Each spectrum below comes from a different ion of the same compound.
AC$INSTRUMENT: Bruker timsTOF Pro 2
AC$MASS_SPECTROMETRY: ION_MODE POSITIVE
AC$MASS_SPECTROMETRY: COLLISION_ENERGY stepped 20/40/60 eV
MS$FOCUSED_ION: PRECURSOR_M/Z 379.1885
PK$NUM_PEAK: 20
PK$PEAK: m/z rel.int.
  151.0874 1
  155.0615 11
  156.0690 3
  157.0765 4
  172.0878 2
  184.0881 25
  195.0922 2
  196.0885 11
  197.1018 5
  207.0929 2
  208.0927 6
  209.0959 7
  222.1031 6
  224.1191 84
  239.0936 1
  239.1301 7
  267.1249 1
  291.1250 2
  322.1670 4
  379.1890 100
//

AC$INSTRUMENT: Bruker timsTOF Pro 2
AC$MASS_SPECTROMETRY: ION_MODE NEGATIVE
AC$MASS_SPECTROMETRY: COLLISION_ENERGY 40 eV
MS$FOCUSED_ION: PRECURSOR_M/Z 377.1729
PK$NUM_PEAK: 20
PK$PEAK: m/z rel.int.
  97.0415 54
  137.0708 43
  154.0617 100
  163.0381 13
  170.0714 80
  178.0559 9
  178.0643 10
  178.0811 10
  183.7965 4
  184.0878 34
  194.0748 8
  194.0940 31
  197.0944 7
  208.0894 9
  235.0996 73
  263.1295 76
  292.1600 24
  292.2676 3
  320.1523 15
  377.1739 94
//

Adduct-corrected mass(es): 378.1812 from 379.1885 as [M+H]+, 378.1802 from 377.1729 as [M-H]-.
- Empirical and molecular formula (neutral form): C20H22N6O2
- Fragment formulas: from the [M+H]+ precursor, 239.1301 C14H15N4+, 224.1191 C14H14N3+, 196.0885 C12H10N3+, 184.0881 C11H10N3+, 155.0615 C10H7N2+
- Structure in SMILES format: Cn1c(N2CCC(Nc3ccc(-c4ccncc4)cn3)C2)cc(=O)n(C)c1=O
